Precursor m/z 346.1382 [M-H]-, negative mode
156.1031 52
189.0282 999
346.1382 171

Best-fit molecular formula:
C15H20F3N3O3
Annotate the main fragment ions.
189.0282 C7H4F3N2O-; 156.1031 C8H14NO2-
Proposed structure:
Cn1nc(C(F)(F)F)cc1CC(=O)N1CCCC(CCC(=O)O)C1
Instrument:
Orbitrap ID-X
Collision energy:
20% (normalized)
